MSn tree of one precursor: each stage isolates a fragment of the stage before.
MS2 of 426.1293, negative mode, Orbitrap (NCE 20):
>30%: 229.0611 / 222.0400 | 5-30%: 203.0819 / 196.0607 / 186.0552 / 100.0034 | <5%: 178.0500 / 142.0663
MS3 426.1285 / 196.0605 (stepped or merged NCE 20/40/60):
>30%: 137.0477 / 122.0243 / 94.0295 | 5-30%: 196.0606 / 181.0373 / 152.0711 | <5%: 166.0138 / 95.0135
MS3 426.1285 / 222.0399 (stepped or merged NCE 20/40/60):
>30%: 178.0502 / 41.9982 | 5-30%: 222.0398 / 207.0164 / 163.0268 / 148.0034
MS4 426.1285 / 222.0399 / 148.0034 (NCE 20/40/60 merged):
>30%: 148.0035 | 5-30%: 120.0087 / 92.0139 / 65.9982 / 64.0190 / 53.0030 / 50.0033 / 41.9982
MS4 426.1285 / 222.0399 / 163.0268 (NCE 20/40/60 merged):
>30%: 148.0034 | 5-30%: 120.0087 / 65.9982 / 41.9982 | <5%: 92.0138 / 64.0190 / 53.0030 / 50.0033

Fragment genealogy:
C21H20N3O7-, minus C12H10N2O3 gives C9H10NO4-
C21H20N3O7-, minus C11H12N2O2 gives C10H8NO5-, minus C2H3O2 gives C8H5NO3-
Adduct	[M-H]-
Formula	C21H21N3O7
Smiles	O(C)c1cc(C(=O)O)c(NC(=O)NC(Cc2c[nH]c3ccccc23)C(=O)O)cc1OC
